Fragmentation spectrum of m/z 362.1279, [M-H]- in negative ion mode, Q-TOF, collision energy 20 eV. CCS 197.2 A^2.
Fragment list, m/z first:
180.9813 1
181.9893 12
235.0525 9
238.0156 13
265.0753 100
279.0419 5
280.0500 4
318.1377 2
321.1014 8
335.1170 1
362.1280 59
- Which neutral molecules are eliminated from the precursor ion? C2H3N (acetonitrile) to 321.1014
- what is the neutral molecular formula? C18H22ClN3O3
- Structure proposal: CCc1onc(C)c1NC(=O)c1cnc(OC2CCCCC2)c(Cl)c1
